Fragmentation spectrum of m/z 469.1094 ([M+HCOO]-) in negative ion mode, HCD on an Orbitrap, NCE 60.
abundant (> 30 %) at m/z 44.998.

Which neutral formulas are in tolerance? C21H25ClO5S (+0.2 ppm), C18H27F2O3PS2 (+1.1 ppm), C17H23F3N2O3S2 (+2.3 ppm), C22H26ClFOS2 (+3.4 ppm), C22H20N2O5S (+4.5 ppm); 125 CHNOPSFCl formulas within 5 ppm. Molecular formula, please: C21H25ClO5S. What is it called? Sotagliflozin. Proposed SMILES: CCOc1ccc(Cc2cc(C3OC(SC)C(O)C(O)C3O)ccc2Cl)cc1.
